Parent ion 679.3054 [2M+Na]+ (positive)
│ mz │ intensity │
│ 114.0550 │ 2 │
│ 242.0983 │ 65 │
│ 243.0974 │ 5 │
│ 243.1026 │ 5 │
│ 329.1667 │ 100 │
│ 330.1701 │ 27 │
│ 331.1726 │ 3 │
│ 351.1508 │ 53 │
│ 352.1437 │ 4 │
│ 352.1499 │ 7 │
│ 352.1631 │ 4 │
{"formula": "C19H21FN2O2", "groups": "amide; aniline nitrogen; benzene ring; morpholine; aryl fluoride", "smiles": "Cc1ccc(F)cc1CNc1ccc(C(=O)N2CCOCC2)cc1", "name": "N-[(5-fluoro-2-methylphenyl)methyl]-4-(morpholine-4-carbonyl)aniline", "instrument": "Bruker timsTOF Pro 2", "collision_energy": "20/40/60 eV combined", "ccs": "257.9"}
